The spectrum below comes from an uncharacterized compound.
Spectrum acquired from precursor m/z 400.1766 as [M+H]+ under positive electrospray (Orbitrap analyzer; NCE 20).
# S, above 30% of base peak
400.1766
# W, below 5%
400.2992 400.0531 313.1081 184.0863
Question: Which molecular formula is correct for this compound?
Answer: C23H21N5O2
Question: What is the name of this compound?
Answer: N-[3-(MORPHOLINE-4-CARBONYL)PHENYL]-2-PHENYLIMIDAZO[1,2-A]PYRAZIN-3-AMINE
Question: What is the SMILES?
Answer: O=C(c1cccc(Nc2c(-c3ccccc3)nc3cnccn23)c1)N1CCOCC1
